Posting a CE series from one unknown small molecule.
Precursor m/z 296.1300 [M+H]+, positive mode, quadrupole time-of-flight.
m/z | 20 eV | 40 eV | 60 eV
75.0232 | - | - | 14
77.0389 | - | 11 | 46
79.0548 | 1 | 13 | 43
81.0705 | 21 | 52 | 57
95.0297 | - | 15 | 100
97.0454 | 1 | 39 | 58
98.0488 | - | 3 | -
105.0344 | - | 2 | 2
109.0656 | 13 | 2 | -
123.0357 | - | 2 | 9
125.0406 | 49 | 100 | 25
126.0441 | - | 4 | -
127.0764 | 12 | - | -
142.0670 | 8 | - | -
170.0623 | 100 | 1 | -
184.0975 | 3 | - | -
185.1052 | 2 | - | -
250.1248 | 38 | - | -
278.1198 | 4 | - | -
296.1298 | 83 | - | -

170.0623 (C8H9FNO2+) dominates at low energy and 95.0297 (C6H4F+) at high energy.
Product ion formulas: 250.1248 C14H17FNO2+, 170.0623 C8H9FNO2+, 127.0764 C7H11O2+, 125.0406 C7H6FO+, 97.0454 C6H6F+, 95.0297 C6H4F+, 81.0705 C6H9+, 77.0389 C6H5+
Formula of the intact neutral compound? C15H18FNO4
Structure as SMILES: O=C(COc1ccccc1F)NC1CCC(C(=O)O)CC1
